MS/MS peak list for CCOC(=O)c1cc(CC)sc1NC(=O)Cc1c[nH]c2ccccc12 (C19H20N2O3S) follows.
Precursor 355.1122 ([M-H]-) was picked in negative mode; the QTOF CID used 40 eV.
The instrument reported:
1) 92.051(2)
2) 118.030(9)
3) 124.023(4) [C6H6NS-]
4) 125.007(8) [C6H5OS-]
5) 128.051(5) [C9H6N-]
6) 130.067(13) [C9H8N-]
7) 135.986(2)
8) 136.023(5) [C7H6NS-]
9) 136.995(19)
10) 152.018(100) [C7H6NOS-]
11) 156.046(2) [C10H6NO-]
12) 170.028(2) [C7H8NO2S-]
13) 171.048(7) [C8H11O2S-]
14) 283.090(2) [C16H15N2OS-]
15) 309.071(3) [C17H13N2O2S-]
CCS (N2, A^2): 182.4
